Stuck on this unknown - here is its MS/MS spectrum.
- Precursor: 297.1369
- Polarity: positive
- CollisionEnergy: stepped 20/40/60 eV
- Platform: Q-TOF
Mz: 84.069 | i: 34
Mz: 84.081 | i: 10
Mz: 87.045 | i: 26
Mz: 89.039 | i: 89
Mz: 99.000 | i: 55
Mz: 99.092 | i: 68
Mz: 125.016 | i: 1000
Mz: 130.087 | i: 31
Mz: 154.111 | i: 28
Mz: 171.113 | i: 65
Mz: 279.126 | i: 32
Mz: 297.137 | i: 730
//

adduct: [M+H]+
neutral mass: 296.1292
diagnostic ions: 125.016 = chlorobenzyl
formula: C15H21ClN2O2
rdbe: 6
groups: carboxylic acid, tertiary amine, benzene ring, piperazine, aryl chloride
smiles: O=C(O)CCCN1CCN(Cc2ccc(Cl)cc2)CC1
